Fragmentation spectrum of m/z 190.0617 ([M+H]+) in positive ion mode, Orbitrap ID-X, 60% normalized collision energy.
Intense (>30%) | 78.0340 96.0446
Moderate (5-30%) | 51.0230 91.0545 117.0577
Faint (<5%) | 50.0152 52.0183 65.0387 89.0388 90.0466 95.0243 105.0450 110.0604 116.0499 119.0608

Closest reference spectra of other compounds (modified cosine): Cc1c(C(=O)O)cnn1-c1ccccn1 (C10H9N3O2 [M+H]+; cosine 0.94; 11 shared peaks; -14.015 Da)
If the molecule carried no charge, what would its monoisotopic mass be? 189.0538
Molecular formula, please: C9H7N3O2
Best-matching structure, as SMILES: O=C(O)c1cnn(-c2ccccn2)c1
